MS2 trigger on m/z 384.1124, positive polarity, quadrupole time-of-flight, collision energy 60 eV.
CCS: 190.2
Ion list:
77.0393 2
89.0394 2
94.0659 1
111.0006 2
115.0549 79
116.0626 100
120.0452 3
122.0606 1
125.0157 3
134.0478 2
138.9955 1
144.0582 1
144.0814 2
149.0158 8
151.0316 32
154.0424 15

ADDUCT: [M+H]+
FORMULA: C20H18ClN3O3
SMILES: COc1ccccc1-c1noc(C2CC(=O)N(C)C2c2cccc(Cl)c2)n1
